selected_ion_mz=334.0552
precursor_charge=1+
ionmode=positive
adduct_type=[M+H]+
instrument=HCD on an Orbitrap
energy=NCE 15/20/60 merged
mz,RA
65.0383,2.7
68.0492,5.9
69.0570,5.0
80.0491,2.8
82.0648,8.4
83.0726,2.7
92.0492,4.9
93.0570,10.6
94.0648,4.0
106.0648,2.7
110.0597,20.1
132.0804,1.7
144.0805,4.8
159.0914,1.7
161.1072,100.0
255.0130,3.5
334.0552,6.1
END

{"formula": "C15H16BrN3O", "smiles": "Brc1cnccc1OC1CCN(Cc2ccccn2)C1"}
